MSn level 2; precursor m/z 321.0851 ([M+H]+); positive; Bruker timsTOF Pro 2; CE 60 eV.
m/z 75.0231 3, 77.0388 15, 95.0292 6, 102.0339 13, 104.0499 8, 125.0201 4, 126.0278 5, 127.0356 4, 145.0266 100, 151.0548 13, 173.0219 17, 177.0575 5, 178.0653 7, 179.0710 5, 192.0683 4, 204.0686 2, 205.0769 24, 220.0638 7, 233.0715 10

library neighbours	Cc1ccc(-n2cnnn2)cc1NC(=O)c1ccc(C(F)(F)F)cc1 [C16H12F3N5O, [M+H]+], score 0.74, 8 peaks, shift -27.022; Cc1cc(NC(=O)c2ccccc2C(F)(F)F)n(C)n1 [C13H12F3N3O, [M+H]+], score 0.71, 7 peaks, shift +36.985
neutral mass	320.0773
candidate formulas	C16H11F3N2O2 (+1.8 ppm), C11H12ClF3N6 (+4.4 ppm), C13H18ClFN2O2S (+5.2 ppm), C11H12N8O2S (-8.0 ppm); 80 CHNOPSFCl formulas within 10 ppm
formula	C16H11F3N2O2
name	4-[2-(trifluoromethyl)benzoyl]-1,2,3,4-tetrahydroquinoxalin-2-one
smiles	c1ccc(C(=O)N2CC(=O)Nc3ccccc32)c(C(F)(F)F)c1
